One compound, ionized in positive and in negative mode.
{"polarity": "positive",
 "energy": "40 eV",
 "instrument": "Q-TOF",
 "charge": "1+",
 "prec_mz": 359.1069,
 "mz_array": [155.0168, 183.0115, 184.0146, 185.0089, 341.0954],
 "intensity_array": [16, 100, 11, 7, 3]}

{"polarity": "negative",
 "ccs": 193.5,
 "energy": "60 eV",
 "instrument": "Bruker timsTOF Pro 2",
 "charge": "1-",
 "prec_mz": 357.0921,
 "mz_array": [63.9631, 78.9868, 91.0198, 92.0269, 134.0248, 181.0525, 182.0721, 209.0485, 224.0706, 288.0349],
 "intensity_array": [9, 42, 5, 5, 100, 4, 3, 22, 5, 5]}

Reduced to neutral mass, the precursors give 358.0996 from 359.1069 as [M+H]+; 358.0994 from 357.0921 as [M-H]-.
What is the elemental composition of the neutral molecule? C18H18N2O4S
Main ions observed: from the [M-H]- precursor, 209.0485 C13H7NO2-, 134.0248 C7H4NO2-, 92.0269 C6H4O-, 78.9868 CH3O2S-, 63.9631 O2S-
Which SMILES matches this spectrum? CS(=O)(=O)c1cccc(C(=O)Nc2cccc(OCCCC#N)c2)c1
